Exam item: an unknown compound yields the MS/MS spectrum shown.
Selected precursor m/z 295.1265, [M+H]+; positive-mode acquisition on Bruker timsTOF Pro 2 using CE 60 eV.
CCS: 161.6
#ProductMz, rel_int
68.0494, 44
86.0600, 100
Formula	C12H17F3N2O3
Name	(2R,4S)-1-acetyl-N-(1-cyclopropyl-2,2,2-trifluoroethyl)-4-hydroxypyrrolidine-2-carboxamide
Smiles	CC(=O)N1CC(O)CC1C(=O)NC(C1CC1)C(F)(F)F
